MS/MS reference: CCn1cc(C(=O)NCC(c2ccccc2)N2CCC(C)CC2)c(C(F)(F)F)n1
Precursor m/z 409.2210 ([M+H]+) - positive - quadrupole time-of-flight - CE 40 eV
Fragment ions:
>30%: m/z 191.043
5-30%: m/z 163.012
<5%: m/z 100.113
